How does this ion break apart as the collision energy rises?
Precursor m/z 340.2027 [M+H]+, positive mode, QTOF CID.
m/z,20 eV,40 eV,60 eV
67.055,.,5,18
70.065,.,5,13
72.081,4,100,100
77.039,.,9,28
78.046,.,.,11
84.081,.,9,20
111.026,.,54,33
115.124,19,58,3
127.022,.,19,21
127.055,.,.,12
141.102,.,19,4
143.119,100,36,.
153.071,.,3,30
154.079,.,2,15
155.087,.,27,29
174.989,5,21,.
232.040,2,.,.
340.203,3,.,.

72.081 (C4H10N+) becomes the base peak at high energy, while 143.119 (C7H15N2O+) holds that role at low energy.
Formula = C20H25N3O2
Smiles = CCN1CCCN(C(=O)NCCc2cccc3ccccc23)CC1=O
